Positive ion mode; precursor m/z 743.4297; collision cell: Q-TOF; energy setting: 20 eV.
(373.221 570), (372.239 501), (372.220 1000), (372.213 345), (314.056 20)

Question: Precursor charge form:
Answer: [2M+H]+
Question: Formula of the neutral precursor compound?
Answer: C20H26FN5O
Question: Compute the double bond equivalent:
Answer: 10
